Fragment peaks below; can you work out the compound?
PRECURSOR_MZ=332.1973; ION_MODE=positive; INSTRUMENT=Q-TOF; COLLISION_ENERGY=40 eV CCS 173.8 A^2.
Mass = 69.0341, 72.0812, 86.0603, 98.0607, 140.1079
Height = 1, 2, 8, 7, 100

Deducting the [M+H]+ adduct from the precursor gives 332.1973 - 1.0073 = 331.1900 Da.
Of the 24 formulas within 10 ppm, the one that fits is C18H25N3O3 (+1.3 ppm, RDBE 8).
The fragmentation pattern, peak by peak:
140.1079 C8H14NO+, loss of C10H12N2O2
98.0607 C5H8NO+, loss of C13H18N2O2
86.0603 C4H8NO+, loss of C14H18N2O2
Substructures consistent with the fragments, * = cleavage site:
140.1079 *C(C(C)C)N1CCCC1=O
98.0607 *C(*)N1CCCC1=O
86.0603 *N1CCCC1=O
We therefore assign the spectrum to NC(=O)c1ccc(CN(C)C(=O)C(C(C)C)N2CCCC2=O)cc1, a compound of formula C18H25N3O3.
